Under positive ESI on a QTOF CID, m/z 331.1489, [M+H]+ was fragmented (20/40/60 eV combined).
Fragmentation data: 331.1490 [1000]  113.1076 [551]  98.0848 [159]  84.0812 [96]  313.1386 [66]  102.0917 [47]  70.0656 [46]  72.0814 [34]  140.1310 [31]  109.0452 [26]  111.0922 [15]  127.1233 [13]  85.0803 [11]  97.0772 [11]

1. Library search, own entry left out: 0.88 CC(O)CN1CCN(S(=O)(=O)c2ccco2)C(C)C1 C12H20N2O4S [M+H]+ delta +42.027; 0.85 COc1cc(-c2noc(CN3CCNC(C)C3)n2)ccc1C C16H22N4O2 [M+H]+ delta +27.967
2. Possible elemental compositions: C15H23FN2O3S (+0.9 ppm), C9H24FN6O2PS (+4.0 ppm), C20H20F2O2 (-4.6 ppm); 57 CHNOPSFCl formulas within 10 ppm
3. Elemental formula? C15H23FN2O3S
4. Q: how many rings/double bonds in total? 5
5. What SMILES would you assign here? Cc1c(F)cccc1S(=O)(=O)N1CCN(CC(C)O)CC1C
6. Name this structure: 1-[4-(3-fluoro-2-methylbenzenesulfonyl)-3-methylpiperazin-1-yl]propan-2-ol
